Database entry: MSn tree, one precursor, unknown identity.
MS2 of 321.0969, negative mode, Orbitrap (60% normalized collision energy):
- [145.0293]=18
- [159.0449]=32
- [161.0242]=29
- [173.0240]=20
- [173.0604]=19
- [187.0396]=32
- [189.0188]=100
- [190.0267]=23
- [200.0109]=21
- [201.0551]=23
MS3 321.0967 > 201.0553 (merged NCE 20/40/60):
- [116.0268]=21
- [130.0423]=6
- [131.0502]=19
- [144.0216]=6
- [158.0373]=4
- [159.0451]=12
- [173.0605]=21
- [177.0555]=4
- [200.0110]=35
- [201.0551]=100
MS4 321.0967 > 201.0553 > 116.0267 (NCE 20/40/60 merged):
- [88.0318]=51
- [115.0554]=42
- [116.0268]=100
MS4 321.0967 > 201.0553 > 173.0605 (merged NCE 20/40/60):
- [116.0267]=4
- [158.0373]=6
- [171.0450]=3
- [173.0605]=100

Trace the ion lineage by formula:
C16H17O7- -(C4H8O4)-> C12H9O3- -(C4H5O2)-> C8H4O-
C16H17O7- -(C4H8O4)-> C12H9O3- -(CO)-> C11H9O2-
- Which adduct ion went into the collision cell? [M-H]-
- MolecularFormula: C16H18O7
- What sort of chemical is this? Naphthopyranones
- Structure, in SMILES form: CC1OC(CCO)CC2(O)C(=O)c3cccc(O)c3C(=O)C12O
